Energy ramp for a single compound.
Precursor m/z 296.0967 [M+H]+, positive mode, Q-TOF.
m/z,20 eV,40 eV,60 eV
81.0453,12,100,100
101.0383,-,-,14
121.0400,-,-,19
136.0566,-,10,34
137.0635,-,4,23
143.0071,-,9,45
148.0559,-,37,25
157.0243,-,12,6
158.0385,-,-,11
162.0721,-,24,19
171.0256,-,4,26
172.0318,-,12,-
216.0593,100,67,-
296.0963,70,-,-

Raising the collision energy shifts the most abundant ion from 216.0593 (C10H12ClFNO+) to 81.0453 (C4H5N2+).
fragments	216.0593 C10H12ClFNO+; 172.0318 C8H8ClFN+; 162.0721 C10H9FN+; 148.0559 C9H7FN+; 143.0071 C7H5ClF+; 137.0635 C8H8FN+; 136.0566 C8H7FN+; 121.0400 C6H5N2O+
formula	C14H15ClFN3O
name	2-(2-chloro-4-fluorophenyl)-4-[(1H-imidazol-4-yl)methyl]morpholine
smiles	Fc1ccc(C2CN(Cc3c[nH]cn3)CCO2)c(Cl)c1
